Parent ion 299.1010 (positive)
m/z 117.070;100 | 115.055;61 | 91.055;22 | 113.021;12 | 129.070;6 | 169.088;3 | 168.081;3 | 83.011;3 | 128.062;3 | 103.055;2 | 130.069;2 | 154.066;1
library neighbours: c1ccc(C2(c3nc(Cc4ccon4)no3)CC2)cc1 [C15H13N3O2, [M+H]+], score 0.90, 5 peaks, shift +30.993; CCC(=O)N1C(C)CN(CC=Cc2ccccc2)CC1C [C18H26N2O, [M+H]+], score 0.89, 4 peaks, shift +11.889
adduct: [M+H]+
neutral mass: 298.0929
formula: C14H13F3N2O2
smiles: FC(F)(F)COCc1noc(C2(c3ccccc3)CC2)n1
instrument: Bruker timsTOF Pro 2
collision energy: 40 eV
ccs: 158.1
